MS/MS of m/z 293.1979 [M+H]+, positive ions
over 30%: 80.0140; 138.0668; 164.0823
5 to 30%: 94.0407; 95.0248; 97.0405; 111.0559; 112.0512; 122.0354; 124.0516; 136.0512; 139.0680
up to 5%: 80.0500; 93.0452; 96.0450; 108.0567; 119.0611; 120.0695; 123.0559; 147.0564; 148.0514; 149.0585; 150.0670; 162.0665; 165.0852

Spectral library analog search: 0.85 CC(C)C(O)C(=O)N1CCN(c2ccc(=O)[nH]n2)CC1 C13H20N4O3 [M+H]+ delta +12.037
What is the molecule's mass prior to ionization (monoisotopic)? 292.1899
Possible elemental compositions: C8H24N10S (0.0 ppm), C12H25FN4O3 (-1.5 ppm), C15H24N4O2 (+2.4 ppm); 10 CHNOPSFCl formulas within 10 ppm
Suggest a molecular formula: C15H24N4O2
Which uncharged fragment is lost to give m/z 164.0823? C7H15NO
SMILES: CCOc1ccc(N2CCN(CCOC3CC3)CC2)nn1
Instrument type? Bruker timsTOF Pro 2
Energy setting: 60 eV
CCS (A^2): 172.9
